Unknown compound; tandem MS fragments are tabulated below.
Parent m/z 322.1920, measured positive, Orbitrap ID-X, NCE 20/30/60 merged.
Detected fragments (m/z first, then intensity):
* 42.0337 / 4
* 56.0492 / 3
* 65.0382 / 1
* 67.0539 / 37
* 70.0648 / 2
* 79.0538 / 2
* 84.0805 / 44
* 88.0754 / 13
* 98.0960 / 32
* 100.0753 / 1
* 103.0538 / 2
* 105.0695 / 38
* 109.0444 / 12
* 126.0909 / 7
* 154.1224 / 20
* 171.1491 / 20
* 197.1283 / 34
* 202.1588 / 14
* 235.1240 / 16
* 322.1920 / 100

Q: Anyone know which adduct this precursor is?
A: [M+H]+
Q: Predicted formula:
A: C17H24FN3O2
Q: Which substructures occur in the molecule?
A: tertiary amine; urea; benzene ring; morpholine; aryl fluoride
Q: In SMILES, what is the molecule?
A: O=C(NCc1ccc(F)cc1)NCC1(N2CCOCC2)CCC1
